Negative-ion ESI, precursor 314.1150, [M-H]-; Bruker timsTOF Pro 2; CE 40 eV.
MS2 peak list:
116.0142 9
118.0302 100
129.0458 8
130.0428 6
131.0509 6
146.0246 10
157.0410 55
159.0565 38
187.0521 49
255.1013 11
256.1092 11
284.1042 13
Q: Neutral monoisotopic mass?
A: 315.1219
Q: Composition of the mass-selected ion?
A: C16H16N3O4-
Q: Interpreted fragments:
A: 284.1042 C15H14N3O3-, 256.1092 C14H14N3O2-, 187.0521 C10H7N2O2-, 159.0565 C9H7N2O-, 157.0410 C9H5N2O-
Q: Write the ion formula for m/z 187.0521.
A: C10H7N2O2-
Q: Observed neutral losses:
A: CH2O (formaldehyde) to 284.1042
Q: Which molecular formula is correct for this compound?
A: C16H17N3O4
Q: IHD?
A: 10
Q: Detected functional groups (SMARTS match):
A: amide, benzene ring, pyrazole
Q: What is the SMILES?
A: CC1(CNC(=O)c2cc(-c3ccc4c(c3)OCO4)n[nH]2)COC1
